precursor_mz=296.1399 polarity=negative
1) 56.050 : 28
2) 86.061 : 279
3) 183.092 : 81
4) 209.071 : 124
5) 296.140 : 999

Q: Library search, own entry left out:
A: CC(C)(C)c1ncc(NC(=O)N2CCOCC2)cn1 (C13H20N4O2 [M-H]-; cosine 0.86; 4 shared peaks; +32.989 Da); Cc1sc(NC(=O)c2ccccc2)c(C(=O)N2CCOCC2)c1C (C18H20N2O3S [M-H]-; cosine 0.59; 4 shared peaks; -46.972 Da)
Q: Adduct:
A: [M-H]-
Q: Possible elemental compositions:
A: C14H23ClF3N (+0.2 ppm), C12H20ClN7 (+1.0 ppm), C17H19N3O2 (-1.9 ppm), C12H19F4N3O (+2.5 ppm), C10H16FN9O (+3.3 ppm); 11 CHNOPSFCl formulas within 5 ppm
Q: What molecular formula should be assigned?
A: C17H19N3O2
Q: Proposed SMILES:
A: Cc1ccc(-c2cccnc2)cc1NC(=O)N1CCOCC1
Q: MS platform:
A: Orbitrap ID-X
Q: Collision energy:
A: NCE 20
